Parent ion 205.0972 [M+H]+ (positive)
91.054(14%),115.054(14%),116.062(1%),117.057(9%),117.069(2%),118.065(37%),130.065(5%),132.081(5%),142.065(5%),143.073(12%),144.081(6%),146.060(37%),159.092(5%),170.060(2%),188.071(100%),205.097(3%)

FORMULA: C11H12N2O2
PRECURSOR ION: C11H13N2O2+
GROUPS: carboxylic acid, primary amine, benzene ring, indole
SMILES: NC(Cc1c[nH]c2ccccc12)C(=O)O
NAME: D-Tryptophan
REPORTED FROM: Atractylodes lancea, Solanum lycopersicum, Caenorhabditis elegans, Pisum sativum and others
INSTRUMENT: Orbitrap ID-X
COLLISION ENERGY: merged NCE 15/20/60
